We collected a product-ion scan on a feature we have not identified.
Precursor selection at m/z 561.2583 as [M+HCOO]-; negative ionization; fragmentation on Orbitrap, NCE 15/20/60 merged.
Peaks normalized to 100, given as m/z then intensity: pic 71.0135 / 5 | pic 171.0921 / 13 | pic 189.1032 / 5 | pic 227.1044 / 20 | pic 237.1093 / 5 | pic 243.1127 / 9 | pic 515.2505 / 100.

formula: C29H35F3N2O3
smiles: C1CCC(c2ccc(CON=C(C)c3ccc(CN4CC(C(=O)O)C4)c(CC)c3)cc2C(F)(F)F)CC1
name: Siponimod
